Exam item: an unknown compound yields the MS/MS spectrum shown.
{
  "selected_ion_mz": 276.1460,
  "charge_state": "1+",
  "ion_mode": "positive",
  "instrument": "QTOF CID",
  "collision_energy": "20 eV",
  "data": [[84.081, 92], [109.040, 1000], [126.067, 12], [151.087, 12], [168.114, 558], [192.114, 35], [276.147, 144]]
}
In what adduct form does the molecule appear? [M+H]+. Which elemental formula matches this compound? C13H17N5O2. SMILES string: C1CC(NC(=O)c2cn[nH]c2C)C(Oc2cn[nH]c2)C1.
